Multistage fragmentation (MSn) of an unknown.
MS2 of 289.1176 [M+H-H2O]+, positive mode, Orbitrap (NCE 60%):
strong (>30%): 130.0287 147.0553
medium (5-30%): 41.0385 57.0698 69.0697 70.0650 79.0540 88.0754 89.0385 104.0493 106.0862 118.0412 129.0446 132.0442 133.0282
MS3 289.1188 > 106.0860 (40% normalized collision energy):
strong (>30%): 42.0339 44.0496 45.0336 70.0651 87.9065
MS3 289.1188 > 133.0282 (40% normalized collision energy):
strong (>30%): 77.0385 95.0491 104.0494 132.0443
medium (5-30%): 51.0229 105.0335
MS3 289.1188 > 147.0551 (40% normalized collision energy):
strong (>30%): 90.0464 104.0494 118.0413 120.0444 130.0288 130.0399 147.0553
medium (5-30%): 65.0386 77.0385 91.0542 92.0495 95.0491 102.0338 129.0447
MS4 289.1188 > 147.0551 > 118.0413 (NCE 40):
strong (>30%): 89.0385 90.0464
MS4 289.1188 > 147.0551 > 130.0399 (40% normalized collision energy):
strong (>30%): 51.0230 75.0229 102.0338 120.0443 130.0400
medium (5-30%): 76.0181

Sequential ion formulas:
C15H17N2O4+ -(C7H12N2O2)-> C8H5O2+
C15H17N2O4+ -(C7H10O3)-> C8H7N2O+ -(HN2)-> C8H6O+
{"formula": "C15H18N2O5", "class": "Benzene and substituted derivatives / Benzoic acids and derivatives", "smiles": "O=C(O)CCCCCC(=O)NN=Cc1ccccc1C(=O)O", "name": "IDE1"}
